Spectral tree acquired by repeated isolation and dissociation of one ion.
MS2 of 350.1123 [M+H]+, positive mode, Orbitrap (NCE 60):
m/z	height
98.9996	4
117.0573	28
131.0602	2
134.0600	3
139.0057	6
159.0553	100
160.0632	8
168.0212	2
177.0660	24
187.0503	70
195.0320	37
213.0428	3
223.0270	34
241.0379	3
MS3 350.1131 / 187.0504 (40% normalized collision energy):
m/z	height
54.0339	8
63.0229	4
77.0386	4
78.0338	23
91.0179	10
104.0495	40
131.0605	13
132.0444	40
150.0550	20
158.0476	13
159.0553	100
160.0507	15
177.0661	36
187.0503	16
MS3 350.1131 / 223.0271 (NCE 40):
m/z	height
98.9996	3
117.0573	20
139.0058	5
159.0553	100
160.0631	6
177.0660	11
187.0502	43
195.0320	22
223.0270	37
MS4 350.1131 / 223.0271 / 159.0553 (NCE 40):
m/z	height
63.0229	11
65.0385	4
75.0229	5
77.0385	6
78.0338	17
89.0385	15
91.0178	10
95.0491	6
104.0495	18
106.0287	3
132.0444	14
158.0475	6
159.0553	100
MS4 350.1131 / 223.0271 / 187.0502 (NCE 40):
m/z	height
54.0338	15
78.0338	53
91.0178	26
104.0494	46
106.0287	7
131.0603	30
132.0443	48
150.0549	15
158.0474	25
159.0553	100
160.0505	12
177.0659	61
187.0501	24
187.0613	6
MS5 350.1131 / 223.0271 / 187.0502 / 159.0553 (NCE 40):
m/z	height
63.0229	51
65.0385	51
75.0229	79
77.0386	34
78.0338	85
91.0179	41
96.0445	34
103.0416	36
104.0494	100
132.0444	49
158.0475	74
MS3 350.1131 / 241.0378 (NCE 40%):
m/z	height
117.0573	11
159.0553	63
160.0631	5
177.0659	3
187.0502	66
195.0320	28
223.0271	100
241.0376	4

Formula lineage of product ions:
C14H17ClN7O2+, minus C4H10ClN5 gives C10H7N2O2+
C14H17ClN7O2+, minus C4H9N5 gives C10H8ClN2O2+, minus CHClO gives C9H7N2O+
C14H17ClN7O2+, minus C4H9N5 gives C10H8ClN2O2+, minus ClH gives C10H7N2O2+, minus CO gives C9H7N2O+
Candidate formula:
C14H16ClN7O2
Structure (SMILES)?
CN(C)c1n[nH]c(NC(=O)c2ccc(Cl)c(N3CCNC3=O)c2)n1
